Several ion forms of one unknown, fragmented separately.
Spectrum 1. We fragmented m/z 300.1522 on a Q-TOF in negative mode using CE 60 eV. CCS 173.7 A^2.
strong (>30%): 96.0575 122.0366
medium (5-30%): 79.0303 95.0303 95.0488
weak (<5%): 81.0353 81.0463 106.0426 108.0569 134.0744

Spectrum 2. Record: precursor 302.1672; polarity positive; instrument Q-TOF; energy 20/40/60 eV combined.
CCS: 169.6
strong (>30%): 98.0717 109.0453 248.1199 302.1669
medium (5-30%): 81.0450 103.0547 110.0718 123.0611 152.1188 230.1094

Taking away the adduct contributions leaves 301.1595 from 300.1522 as [M-H]-; 301.1599 from 302.1672 as [M+H]+.
Q: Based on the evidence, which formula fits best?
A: C17H20FN3O
Q: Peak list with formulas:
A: from the [M+H]+ precursor, 248.1199 C13H15FN3O+, 230.1094 C13H13FN3+, 110.0718 C5H8N3+, 109.0453 C7H6F+, 98.0717 C4H8N3+
Q: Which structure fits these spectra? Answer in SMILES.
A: Cc1cnn(CC2CC2)c1NC(=O)CCc1ccc(F)cc1
